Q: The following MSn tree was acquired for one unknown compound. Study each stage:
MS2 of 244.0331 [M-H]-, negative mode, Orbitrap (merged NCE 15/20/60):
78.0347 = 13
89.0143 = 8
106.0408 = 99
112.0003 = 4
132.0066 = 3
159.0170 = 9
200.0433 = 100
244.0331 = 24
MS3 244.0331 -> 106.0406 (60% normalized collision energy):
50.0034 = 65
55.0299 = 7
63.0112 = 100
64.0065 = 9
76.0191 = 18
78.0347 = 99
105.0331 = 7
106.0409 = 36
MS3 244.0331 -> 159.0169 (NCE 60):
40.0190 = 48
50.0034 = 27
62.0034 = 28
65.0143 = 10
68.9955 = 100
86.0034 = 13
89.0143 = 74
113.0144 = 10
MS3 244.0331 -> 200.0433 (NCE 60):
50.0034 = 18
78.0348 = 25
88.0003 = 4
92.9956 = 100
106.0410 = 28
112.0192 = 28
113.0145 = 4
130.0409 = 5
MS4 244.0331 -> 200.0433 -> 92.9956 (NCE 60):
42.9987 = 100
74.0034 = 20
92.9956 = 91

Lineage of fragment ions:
C9H5F3N3O2- -(CO2)-> C8H5F3N3-
1. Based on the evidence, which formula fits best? C9H6F3N3O2
2. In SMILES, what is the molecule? Cc1cc2nc(C(=O)O)cc(C(F)(F)F)n2n1
